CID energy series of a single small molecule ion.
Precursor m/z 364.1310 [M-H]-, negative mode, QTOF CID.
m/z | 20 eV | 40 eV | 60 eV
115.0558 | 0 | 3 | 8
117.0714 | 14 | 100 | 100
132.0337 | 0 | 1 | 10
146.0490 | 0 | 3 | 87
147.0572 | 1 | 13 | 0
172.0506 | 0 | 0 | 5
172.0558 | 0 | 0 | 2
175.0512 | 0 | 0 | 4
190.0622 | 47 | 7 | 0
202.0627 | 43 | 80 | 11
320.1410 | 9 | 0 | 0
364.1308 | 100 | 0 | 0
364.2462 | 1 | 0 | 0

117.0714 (C9H9-) becomes the base peak at high energy, while 364.1308 (C20H18N3O4-) holds that role at low energy.
Formula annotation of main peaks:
202.0627 C10H8N3O2-; 190.0622 C9H8N3O2-; 147.0572 C8H7N2O-; 146.0490 C8H6N2O-; 117.0714 C9H9-
Molecular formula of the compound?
C20H19N3O4
Translate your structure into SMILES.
C(=O)(c1ccc2[nH]c(=O)n(C)c2c1)N1CC(C(=O)O)C(c2ccccc2)C1
